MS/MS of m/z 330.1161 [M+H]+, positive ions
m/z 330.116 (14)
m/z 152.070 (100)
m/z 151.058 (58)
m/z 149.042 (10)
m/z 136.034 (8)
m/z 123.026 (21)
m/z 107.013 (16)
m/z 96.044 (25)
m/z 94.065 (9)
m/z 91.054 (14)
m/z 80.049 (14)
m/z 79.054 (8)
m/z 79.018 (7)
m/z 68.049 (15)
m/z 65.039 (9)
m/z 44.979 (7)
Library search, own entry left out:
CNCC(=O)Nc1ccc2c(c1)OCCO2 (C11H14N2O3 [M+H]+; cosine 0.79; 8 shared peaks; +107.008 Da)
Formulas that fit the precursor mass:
C16H13F2N5O (0.0 ppm), C18H19NO3S (+0.8 ppm), C18H17ClFN3 (-2.1 ppm), C19H12FN5 (+3.5 ppm); 28 CHNOPSFCl formulas within 5 ppm
Which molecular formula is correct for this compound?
C18H19NO3S
SMILES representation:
Cc1ccc(SC(C)C(=O)Nc2ccc3c(c2)OCCO3)cc1
Which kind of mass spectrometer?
Orbitrap ID-X, MSn scans merged into one pseudo-MS2
CE:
merged NCE 15/20/40/60
